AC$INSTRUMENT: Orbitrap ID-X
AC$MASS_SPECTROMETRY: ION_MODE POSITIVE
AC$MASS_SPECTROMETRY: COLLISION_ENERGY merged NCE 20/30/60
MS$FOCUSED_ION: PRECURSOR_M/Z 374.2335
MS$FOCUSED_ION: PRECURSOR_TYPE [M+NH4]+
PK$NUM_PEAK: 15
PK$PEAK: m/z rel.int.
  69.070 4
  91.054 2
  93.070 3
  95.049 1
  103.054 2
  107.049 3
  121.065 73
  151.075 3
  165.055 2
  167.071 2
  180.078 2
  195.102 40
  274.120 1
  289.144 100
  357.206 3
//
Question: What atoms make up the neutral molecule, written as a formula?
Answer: C22H28O4
Question: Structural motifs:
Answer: methoxy; benzene ring; prenyl
Question: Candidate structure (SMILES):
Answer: COc1cc(CCc2ccc(OCC=C(C)C)cc2)cc(OC)c1OC
